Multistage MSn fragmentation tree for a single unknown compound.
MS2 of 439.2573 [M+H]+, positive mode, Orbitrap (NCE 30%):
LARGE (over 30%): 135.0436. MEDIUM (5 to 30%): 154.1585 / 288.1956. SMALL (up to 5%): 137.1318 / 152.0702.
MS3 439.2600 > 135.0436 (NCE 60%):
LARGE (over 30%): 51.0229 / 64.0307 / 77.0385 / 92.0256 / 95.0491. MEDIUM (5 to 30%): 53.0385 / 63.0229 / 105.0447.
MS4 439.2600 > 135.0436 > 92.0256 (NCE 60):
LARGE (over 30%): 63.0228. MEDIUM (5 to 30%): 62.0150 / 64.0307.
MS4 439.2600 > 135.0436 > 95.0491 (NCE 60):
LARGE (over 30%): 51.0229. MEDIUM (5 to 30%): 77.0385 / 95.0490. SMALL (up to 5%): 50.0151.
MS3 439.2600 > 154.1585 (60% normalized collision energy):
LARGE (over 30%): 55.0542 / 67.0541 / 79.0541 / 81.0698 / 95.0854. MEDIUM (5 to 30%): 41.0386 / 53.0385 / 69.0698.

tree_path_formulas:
C26H35N2O4+ -(C18H28N2O2)-> C8H7O2+ -(C2H3O)-> C6H4O+
C26H35N2O4+ -(C18H28N2O2)-> C8H7O2+ -(C2O)-> C6H7O+
C26H35N2O4+ -(C16H15NO4)-> C10H20N+
Anyone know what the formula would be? C26H34N2O4. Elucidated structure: COc1ccc(C(=O)NCC2(C)CC(NC(=O)c3ccc(OC)cc3)CC(C)(C)C2)cc1.
